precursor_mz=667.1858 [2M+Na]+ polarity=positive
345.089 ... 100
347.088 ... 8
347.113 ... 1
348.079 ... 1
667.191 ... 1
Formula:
C15H18N2O4S
Instrument:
Bruker timsTOF Pro 2
Which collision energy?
20 eV
CCS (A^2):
243.4
